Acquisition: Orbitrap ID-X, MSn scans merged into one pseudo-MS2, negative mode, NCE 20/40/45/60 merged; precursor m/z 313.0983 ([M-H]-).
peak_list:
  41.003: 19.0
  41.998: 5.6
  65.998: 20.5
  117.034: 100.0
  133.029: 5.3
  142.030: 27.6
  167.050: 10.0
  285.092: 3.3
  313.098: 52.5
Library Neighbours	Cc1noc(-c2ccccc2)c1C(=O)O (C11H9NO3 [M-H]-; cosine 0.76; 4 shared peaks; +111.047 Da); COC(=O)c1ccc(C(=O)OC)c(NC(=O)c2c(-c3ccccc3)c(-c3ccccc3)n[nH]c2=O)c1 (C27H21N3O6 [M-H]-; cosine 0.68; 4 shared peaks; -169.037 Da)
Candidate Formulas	C20H14N2O2 (+0.2 ppm), C13H19F4O2P (-1.0 ppm), C12H18N4O4S (+2.2 ppm), C10H20F2N4OS2 (+2.9 ppm); 27 CHNOPSFCl formulas within 5 ppm
Formula	C20H14N2O2
Fragments	142.030 C9H4NO-; 117.034 C8H5O-; 41.998 CNO-
Smiles	O=C(NN=Cc1cccc2ccccc12)c1cc2ccccc2o1
